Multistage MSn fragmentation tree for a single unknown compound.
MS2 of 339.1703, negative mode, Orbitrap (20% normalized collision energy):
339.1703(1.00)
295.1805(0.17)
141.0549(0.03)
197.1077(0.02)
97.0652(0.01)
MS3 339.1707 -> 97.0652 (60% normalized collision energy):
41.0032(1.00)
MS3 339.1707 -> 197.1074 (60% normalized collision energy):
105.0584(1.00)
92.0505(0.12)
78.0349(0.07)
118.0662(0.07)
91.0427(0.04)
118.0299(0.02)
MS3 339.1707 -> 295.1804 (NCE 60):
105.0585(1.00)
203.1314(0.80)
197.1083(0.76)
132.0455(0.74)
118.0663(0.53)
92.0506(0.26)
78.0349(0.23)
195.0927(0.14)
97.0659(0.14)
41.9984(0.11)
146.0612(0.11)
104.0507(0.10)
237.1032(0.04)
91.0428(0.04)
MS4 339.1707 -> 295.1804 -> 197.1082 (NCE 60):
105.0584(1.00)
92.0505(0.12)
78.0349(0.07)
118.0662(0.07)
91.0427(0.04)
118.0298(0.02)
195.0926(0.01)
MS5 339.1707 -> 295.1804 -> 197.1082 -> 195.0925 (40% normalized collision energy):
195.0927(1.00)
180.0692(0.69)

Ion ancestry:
C20H23N2O3- -(C14H14N2O2)-> C6H9O-
C20H23N2O3- -(C7H10O3)-> C13H13N2-
C20H23N2O3- -(CO2)-> C19H23N2O- -(C6H10O)-> C13H13N2- -(H2)-> C13H11N2-
ADDUCT: [M-H]-
FORMULA: C20H24N2O3
SMILES: CC(C)(CC(=O)O)CC(=O)Nc1cccc(CCc2ccncc2)c1
NAME: 3,3-dimethyl-5-oxo-5-{3-[2-(4-pyridinyl)ethyl]anilino}pentanoic acid
